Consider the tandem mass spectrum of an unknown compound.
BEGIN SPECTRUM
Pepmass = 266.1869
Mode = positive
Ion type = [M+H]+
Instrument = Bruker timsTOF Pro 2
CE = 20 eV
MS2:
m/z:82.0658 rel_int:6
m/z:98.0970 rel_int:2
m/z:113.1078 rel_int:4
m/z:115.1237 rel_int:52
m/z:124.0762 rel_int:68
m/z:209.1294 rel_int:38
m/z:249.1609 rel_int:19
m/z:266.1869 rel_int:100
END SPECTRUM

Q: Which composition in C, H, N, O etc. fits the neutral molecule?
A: C14H23N3O2
Q: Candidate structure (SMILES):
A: n1oc(C)c(C(C)C(=O)N2CC(C)NC(C)C2)c1C
